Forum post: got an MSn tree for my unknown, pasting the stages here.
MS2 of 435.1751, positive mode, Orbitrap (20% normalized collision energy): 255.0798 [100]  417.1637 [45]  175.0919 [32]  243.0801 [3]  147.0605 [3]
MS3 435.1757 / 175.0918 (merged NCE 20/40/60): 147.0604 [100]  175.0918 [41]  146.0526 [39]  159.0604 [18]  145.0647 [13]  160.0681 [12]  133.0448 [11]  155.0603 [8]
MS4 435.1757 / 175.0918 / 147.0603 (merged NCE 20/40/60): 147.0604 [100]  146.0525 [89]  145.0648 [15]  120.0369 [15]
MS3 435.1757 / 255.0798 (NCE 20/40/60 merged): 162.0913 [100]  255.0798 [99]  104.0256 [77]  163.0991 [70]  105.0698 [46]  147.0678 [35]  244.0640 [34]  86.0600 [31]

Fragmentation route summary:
C22H28FN2O4S+, minus C10H16N2O4S gives C12H12F+, minus C2H4 gives C10H8F+
C22H28FN2O4S+, minus C11H13FO gives C11H15N2O3S+
Adduct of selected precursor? [M+H]+
MolecularFormula: C22H27FN2O4S
Assigned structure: c1ccc(CC2(O)CCN(S(=O)(=O)c3cccc(C(=O)N(C)CC)c3)CC2)c(F)c1
